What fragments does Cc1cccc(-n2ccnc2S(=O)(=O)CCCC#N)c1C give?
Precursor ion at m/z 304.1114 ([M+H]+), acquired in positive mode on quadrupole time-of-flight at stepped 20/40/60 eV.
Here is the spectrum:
BEGIN PEAKS
- m=130.066;h=16
- m=131.074;h=12
- m=144.081;h=15
- m=156.069;h=11 C10H8N2+
- m=171.092;h=28 C11H11N2+
- m=173.108;h=19 C11H13N2+
- m=189.049;h=14 C10H9N2S+
- m=304.112;h=100 C15H18N3O2S+
END PEAKS
